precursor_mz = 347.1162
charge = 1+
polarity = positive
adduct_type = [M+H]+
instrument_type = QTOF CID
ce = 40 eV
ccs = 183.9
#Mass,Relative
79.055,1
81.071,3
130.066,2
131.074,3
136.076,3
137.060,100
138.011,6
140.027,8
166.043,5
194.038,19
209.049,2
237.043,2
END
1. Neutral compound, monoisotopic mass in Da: 346.1084
2. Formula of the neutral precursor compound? C18H19ClN2O3
3. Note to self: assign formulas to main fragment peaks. 194.038 C10H9ClNO+, 140.027 C7H7ClN+, 137.060 C8H9O2+
4. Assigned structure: CCc1oc(C(=O)NC2CCN(c3ccccc3Cl)C2=O)cc1C
